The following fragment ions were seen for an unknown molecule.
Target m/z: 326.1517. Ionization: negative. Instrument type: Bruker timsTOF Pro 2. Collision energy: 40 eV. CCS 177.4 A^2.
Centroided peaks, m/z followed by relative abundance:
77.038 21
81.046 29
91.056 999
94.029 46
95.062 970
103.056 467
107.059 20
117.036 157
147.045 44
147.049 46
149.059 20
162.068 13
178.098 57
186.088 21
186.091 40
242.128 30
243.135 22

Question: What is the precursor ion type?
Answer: [M-H]-
Question: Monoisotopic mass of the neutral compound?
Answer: 327.1583
Question: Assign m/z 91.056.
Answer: C7H7-
Question: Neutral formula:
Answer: C18H21N3O3
Question: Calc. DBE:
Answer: 10
Question: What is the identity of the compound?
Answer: 2-[N-cyclopropyl-1-(1,3-dimethyl-1H-pyrazol-5-yl)formamido]-3-phenylpropanoic acid
Question: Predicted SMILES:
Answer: Cc1cc(C(=O)N(C2CC2)C(Cc2ccccc2)C(=O)O)n(C)n1
